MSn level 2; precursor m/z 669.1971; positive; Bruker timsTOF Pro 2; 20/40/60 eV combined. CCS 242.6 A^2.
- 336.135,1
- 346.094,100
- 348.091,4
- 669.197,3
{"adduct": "[2M+Na]+", "formula": "C15H18ClN3O3"}
